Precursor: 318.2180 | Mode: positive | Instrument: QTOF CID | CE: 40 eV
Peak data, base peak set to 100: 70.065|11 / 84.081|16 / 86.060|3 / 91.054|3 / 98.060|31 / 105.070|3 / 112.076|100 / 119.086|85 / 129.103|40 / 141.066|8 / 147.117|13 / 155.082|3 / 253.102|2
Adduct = [M+H]+
Formula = C18H27N3O2
Smiles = Cc1cc(C)cc(CC(C)NC(=O)NC2CCC(=O)N(C)C2)c1
